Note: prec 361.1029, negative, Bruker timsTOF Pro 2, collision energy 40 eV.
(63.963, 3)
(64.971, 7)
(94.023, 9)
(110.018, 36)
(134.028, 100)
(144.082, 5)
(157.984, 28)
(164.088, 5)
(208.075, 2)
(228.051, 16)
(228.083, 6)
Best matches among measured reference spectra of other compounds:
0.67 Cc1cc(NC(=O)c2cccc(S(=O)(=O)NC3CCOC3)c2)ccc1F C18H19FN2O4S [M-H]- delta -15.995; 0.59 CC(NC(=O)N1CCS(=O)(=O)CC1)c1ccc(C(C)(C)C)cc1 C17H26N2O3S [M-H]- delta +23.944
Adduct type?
[M-H]-
Suggest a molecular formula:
C18H19FN2O3S
Peak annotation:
228.051 C10H11FNO2S-; 157.984 C6H3FO2S-; 134.028 C4H8NO2S-
Fragment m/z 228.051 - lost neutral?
C8H7NO
Suggested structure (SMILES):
C1CCN(S(=O)(=O)c2cc(C(=O)NCc3ccccc3)ccc2F)C1
